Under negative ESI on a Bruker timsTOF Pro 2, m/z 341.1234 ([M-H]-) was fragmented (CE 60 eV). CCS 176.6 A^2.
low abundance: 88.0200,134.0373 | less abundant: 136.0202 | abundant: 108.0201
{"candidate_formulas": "C15H17F3N4O2 (+0.9 ppm), C10H20F6N4S (-1.8 ppm), C12H27ClN4OS2 (-2.4 ppm), C12H18N6O6 (+5.5 ppm), C11H13F3N10 (+8.8 ppm); 68 CHNOPSFCl formulas within 10 ppm", "formula": "C15H17F3N4O2", "precursor_ion": "C15H16F3N4O2-", "fragments": "136.0202 C7H3FNO-, 108.0201 C4H2N3O-", "groups": "amide, pyridine, pyrazole, trifluoromethyl", "smiles": "CC(C)(C)n1ccc(NC(=O)c2cccc(OCC(F)(F)F)n2)n1"}
